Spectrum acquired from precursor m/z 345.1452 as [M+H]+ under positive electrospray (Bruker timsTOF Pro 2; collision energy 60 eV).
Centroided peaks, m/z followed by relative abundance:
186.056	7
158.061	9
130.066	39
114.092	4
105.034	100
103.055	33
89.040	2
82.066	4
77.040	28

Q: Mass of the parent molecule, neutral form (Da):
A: 344.1372
Q: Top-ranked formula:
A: C18H20N2O5
Q: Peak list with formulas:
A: 158.061 C10H8NO+, 130.066 C9H8N+, 77.040 C6H5+
Q: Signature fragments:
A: 77.040 = phenyl
Q: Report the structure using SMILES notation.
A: COCC1(C(=O)O)CCCN1C(=O)c1nc(C)oc1-c1ccccc1
Q: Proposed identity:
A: 2-(methoxymethyl)-1-(2-methyl-5-phenyl-1,3-oxazole-4-carbonyl)pyrrolidine-2-carboxylic acid
